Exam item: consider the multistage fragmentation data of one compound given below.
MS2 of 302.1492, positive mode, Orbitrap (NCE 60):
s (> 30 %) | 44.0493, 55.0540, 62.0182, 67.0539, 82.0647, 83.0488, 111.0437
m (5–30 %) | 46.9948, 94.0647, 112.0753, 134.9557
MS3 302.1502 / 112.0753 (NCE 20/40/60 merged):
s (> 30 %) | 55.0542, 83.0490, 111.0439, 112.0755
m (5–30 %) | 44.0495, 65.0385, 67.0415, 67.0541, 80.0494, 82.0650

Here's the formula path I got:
C16H20N3O3+, minus C10H10N2O2 gives C6H10NO+
ADDUCT	[M+H]+
FORMULA	C16H19N3O3
SMILES	CCOc1ccc(-c2noc(C34CNCC3COC4)n2)cc1
